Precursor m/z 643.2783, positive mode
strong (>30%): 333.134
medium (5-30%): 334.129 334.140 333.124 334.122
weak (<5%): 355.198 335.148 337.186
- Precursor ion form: [2M+Na]+
- Determine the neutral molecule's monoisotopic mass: 310.1430
- Which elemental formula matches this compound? C17H18N4O2
- Instrument: Bruker timsTOF Pro 2
- CE: 40 eV
